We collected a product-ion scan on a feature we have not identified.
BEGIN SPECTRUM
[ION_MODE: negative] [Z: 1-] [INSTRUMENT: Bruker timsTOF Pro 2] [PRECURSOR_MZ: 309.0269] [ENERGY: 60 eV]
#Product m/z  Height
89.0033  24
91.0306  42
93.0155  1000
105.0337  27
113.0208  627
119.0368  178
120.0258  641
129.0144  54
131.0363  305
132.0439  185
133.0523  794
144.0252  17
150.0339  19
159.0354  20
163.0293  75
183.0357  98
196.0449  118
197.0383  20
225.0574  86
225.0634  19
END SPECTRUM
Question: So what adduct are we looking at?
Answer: [M-H]-
Question: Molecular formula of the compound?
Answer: C12H8F2N4O2S
Question: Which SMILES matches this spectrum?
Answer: n12cnnc1ccc(NS(=O)(=O)c1ccc(F)cc1F)c2
